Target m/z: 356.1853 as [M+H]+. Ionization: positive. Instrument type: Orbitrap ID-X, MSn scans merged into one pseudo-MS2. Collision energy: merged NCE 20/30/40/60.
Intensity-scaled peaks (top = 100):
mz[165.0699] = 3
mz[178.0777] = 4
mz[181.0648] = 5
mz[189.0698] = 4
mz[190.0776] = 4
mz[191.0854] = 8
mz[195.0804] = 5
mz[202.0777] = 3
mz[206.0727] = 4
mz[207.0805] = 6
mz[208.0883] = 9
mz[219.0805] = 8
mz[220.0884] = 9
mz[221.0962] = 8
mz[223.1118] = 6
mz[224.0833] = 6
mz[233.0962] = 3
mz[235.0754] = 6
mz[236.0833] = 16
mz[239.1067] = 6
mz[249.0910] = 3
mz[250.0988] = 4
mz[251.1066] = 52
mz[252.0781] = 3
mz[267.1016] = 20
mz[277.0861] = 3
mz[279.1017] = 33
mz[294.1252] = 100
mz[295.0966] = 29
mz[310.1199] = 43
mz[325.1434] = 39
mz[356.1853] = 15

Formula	C21H25NO4
Smiles	COc1cc2c(cc1OC)-c1c(OC)c(OC)cc3c1C(C2)N(C)CC3
Name	Glaucine
Reported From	Glaucium flavum, Berberis integerrima, Berberis nummularia and others
